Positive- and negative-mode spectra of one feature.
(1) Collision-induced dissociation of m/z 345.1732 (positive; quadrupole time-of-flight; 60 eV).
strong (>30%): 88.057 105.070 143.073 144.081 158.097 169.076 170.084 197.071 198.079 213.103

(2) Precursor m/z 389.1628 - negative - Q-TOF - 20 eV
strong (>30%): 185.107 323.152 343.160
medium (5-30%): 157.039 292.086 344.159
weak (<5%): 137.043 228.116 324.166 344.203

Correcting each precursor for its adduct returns 344.1659 from 345.1732 as [M+H]+, 344.1646 from 389.1628 as [M+HCOO]-.
Best-fit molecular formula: C18H21FN4O2
Which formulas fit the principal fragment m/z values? from the [M+HCOO]- precursor, 343.160 C18H20FN4O2-; 323.152 C18H19N4O2-
Report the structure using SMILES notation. Cc1ccc(C)c(-n2ncc(C(=O)N3CC(F)CC3C(N)=O)c2C)c1
